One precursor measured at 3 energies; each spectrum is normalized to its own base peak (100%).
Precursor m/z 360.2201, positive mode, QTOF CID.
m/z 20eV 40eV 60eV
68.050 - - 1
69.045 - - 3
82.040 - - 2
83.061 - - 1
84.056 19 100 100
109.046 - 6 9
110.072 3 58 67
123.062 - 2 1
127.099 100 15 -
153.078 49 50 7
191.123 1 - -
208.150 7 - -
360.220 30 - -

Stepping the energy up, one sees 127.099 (C5H11N4+) lose its lead to 84.056 (C3H6N3+).
How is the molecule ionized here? [M+H]+
Empirical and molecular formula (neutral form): C19H26FN5O
Structure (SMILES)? CC(NC(=O)NCC1(c2cccc(F)c2)CCCCC1)c1nncn1C
